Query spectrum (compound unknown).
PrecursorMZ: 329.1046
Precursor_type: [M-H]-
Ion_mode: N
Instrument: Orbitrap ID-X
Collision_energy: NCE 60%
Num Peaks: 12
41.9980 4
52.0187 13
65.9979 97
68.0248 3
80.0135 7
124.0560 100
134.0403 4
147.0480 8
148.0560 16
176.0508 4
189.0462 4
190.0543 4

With [M-H]- as the ion type, we get M = 329.1046 + 1.0073 = 330.1119.
Searched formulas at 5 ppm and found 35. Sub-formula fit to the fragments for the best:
C11H16ClFN8O -0.3 ppm, 100%
C10H16FN8O2P +0.3 ppm, 100%
C16H15FN4O3 -2.9 ppm, 99%
C14H14F4N4O +4.6 ppm, 99%
Candidates C16H15FN4O3 and C11H16ClFN8O share identical fragment coverage; final call C16H15FN4O3 (-2.9 ppm, RDBE 11).
Proposed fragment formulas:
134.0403 C8H5FN-, loss of C8H9N3O3
124.0560 C7H7FN-, loss of C9H7N3O3
68.0248 C2H2N3-, loss of C14H12FNO3
41.9980 CNO-, loss of C15H14FN3O2; cyanate
Cleavage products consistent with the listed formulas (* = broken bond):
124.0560 *Nc1cccc(F)c1C
68.0248 *c1cn(*)nn1
Formula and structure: C16H15FN4O3; c1ccc(F)c(C)c1NC(=O)c1cn(CC(O)c2ccco2)nn1
